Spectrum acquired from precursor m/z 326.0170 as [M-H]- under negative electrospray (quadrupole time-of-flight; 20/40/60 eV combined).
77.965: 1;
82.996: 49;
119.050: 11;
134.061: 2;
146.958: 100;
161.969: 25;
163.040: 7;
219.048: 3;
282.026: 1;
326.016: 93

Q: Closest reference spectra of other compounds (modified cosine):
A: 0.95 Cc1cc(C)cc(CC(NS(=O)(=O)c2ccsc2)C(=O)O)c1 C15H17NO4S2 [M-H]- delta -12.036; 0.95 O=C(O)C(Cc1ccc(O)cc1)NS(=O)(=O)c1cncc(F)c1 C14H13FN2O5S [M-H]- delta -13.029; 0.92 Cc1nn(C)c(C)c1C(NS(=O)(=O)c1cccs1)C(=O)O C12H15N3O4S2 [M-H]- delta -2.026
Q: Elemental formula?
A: C13H13NO5S2
Q: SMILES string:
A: N(C(Cc1ccc(O)cc1)C(=O)O)S(=O)(=O)c1ccsc1
Q: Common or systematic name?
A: (2R)-3-(4-hydroxyphenyl)-2-(thiophene-3-sulfonamido)propanoic acid
